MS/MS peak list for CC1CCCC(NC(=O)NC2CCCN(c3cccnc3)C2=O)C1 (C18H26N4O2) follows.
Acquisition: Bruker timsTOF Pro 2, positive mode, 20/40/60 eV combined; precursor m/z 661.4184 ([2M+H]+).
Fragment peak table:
m=192.1136 i=100.0
m=193.1111 i=67.9
m=205.0894 i=6.1
